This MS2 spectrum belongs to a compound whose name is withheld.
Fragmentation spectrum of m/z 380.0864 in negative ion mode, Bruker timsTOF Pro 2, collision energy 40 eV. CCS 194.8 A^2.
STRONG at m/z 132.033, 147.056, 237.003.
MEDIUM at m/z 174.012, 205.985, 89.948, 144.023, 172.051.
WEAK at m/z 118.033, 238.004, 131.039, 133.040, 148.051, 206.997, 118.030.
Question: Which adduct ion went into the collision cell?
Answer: [M-H]-
Question: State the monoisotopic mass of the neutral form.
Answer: 381.0929
Question: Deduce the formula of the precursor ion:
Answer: C15H18N5O3S2-
Question: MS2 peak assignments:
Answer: 205.985 C8H4N3S2-
Question: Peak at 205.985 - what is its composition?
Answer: C8H4N3S2-
Question: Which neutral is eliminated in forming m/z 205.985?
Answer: C7H14N2O3
Question: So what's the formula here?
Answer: C15H19N5O3S2
Question: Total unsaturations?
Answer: 9
Question: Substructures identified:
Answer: amide; imide; methoxy; aniline nitrogen; urea; thioether; benzene ring
Question: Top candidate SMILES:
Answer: CCNC(=O)NC(=O)C(C)Sc1nnc(Nc2ccccc2OC)s1
